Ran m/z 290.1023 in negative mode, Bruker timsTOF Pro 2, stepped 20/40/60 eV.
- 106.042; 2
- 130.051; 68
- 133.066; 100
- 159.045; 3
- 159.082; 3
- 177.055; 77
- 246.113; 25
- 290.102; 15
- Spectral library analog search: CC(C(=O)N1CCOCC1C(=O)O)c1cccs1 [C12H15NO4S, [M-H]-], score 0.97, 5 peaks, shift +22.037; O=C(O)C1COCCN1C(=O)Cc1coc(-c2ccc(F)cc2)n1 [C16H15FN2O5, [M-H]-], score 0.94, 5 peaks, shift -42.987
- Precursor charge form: [M-H]-
- Which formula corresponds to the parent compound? C15H17NO5
- Which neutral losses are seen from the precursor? CO2 (carbon dioxide) to 246.113
- Structural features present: carboxylic acid; amide; benzene ring; morpholine
- Structure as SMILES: c12ccccc1OCCC2C(=O)N1CCOCC1C(=O)O
